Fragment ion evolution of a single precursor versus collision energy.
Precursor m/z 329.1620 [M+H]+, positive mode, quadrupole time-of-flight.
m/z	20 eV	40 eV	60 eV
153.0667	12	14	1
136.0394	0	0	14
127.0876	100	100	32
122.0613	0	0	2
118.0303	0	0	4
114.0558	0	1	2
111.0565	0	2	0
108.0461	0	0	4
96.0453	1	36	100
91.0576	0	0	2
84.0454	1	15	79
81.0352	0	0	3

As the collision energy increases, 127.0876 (C6H11N2O+) gives way to 96.0453 (C5H6NO+) as the dominant ion.
1. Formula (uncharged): C17H20N4O3
2. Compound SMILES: Cc1cc(CN(C)C(=O)Nc2cccc(OCCCC#N)c2)no1
